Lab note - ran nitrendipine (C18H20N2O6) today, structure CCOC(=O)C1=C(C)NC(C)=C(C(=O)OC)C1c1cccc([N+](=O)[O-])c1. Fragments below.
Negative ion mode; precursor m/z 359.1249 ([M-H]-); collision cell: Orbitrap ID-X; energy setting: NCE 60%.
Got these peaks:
45.993 100
92.026 17
122.024 5
